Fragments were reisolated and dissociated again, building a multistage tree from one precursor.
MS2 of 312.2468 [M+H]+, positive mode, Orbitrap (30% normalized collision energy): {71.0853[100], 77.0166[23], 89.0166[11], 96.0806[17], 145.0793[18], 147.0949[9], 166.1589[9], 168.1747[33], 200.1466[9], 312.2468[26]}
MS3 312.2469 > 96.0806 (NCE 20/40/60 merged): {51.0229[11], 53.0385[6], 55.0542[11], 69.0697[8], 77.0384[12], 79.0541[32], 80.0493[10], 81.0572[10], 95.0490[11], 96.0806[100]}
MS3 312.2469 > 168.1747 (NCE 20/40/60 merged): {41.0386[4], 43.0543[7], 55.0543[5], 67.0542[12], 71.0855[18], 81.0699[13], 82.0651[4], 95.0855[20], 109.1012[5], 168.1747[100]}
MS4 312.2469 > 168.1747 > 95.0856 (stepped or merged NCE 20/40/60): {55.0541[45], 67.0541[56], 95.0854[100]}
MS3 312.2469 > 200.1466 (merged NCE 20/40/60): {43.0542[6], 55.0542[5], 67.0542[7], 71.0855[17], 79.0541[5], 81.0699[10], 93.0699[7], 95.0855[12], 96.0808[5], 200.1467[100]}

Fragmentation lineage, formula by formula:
C17H34N3S+ -(C11H24N2S)-> C6H10N+
C17H34N3S+ -(C6H12N2S)-> C11H22N+ -(C4H11N)-> C7H11+
C17H34N3S+ -(C6H12N2)-> C11H22NS+
Formula	C17H33N3S
Smiles	C1(S)=NC2(CCC(C(C)(C)CC)CC2)NN1CCC(C)C
